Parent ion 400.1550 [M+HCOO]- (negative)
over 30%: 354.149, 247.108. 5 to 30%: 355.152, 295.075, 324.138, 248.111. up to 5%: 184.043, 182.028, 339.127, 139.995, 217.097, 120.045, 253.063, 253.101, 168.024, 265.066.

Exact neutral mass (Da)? 355.1566. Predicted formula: C16H25N3O4S. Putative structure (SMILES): CC(NC(=O)CN1CCOCC1)c1ccc(S(=O)(=O)N(C)C)cc1. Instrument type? Bruker timsTOF Pro 2. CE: stepped 20/40/60 eV. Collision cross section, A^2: 204.7.
